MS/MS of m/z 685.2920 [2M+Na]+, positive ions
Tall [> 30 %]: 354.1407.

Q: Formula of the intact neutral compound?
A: C15H20F3N3O2
Q: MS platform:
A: Bruker timsTOF Pro 2
Q: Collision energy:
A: 20 eV
Q: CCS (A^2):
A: 264.0
